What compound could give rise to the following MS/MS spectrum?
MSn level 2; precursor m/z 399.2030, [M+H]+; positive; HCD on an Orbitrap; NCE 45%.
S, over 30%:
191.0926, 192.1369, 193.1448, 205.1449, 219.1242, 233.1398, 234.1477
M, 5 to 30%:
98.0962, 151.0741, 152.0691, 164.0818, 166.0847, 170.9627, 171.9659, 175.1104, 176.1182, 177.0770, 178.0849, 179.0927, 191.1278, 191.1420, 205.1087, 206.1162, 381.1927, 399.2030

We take [M+H]+, so the intact neutral weighs 399.2030 - 1.0073 = 398.1957 Da.
How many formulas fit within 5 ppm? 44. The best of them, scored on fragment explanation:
C21H26N4O4 +0.8 ppm, 97%
C14H26N10O2S -0.9 ppm, 95%
C18H27FN4O5 -2.1 ppm, 97%
Parsimony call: C21H26N4O4 (+0.8 ppm, RDBE 11) beats C18H27FN4O5, which covers the fragments equally but needs more heteroatom kinds.
Assigned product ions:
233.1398 C12H17N4O+, loss of C9H10O3
219.1242 C11H15N4O+, loss of C10H12O3
206.1162 C10H14N4O+, loss of C11H13O3
205.1449 C11H17N4+, loss of C10H10O4
193.1448 C10H17N4+, loss of C11H10O4
192.1369 C10H16N4+, loss of C11H11O4
191.0926 C9H11N4O+, loss of C12H16O3
178.0849 C8H10N4O+, loss of C13H17O3
98.0962 C6H12N+, loss of C15H15N3O4
Annotated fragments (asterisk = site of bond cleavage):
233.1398 *CC(=O)Nc1cc(N2CCC(C)CC2)ncn1
219.1242 *C(=O)Nc1cc(N2CCC(C)CC2)ncn1
206.1162 *C(=O)Nc1cc(N2CCC(*)CC2)ncn1
193.1448 *Nc1cc(N2CCC(C)CC2)ncn1
Final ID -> COc1cc(C(C)=O)ccc1OCC(=O)Nc1cc(N2CCC(C)CC2)ncn1 | C21H26N4O4
